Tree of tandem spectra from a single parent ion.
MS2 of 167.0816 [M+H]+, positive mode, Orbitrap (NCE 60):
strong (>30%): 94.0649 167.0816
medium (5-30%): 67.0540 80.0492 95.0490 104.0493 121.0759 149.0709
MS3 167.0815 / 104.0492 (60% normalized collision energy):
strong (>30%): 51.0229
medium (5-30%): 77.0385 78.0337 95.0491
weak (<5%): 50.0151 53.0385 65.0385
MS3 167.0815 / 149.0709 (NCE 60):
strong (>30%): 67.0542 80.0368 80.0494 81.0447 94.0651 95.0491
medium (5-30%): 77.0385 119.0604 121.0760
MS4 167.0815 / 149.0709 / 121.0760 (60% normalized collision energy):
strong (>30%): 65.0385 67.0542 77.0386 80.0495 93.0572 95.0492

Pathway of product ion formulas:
C8H11N2O2+, minus CH5NO2 gives C7H6N+
C8H11N2O2+, minus H2O gives C8H9N2O+, minus CO gives C7H9N2+
{"formula": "C8H10N2O2", "smiles": "O=C(O)c1ncn2c1CCCC2"}
